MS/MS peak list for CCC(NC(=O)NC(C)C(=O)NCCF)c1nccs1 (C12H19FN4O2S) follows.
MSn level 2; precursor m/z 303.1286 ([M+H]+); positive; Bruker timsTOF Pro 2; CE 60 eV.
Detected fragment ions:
> 30 %:
98.006; 126.038
5–30 %:
86.007
≤ 5 %:
90.072; 93.058; 99.027
Collision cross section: 167.6
